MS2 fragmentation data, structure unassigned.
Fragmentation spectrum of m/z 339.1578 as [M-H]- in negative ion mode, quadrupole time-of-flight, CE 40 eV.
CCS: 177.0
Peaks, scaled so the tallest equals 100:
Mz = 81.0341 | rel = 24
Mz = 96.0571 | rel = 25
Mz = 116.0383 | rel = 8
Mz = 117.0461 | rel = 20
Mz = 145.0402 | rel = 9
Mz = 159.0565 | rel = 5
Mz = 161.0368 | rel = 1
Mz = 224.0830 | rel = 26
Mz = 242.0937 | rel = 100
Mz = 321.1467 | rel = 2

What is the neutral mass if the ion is [M-H]-? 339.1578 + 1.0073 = 340.1651 Da.
There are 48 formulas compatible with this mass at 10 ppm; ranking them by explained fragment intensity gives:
C17H20N6O2 +0.9 ppm, 100%
C14H29O7P 0.0 ppm, 96%
C15H33O2PS2 -2.6 ppm, 95%
C16H30ClFO2S +3.4 ppm, 94%
m/z 145.0402 fits C17H20N6O2 (as C8H5N2O-) and rules out C14H29O7P.
Taking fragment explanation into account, C17H20N6O2 ranks highest (+0.9 ppm; RDBE 11).
Peak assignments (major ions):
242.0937 C13H12N3O2-, loss of C4H7N3
224.0830 C13H10N3O-, loss of C4H9N3O
159.0565 C9H7N2O-, loss of C8H12N4O
145.0402 C8H5N2O-, loss of C9H14N4O
117.0461 C7H5N2-, loss of C10H14N4O2
116.0383 C7H4N2-, loss of C10H15N4O2
96.0571 C4H6N3-, loss of C13H13N3O2
81.0341 C5H5O-, loss of C12H14N6O
Which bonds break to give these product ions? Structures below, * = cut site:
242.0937 *C1(O)CCCN(C(=O)c2cccc3cn[nH]c23)C1
224.0830 *C1(*)CCCN(C(=O)c2cccc3cn[nH]c23)C1
145.0402 *C(=O)c1cccc2cn[nH]c12
117.0461 *c1cccc2cn[nH]c12
Match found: C17H20N6O2 / Cn1cnnc1CC1(O)CCCN(C(=O)c2cccc3cn[nH]c23)C1
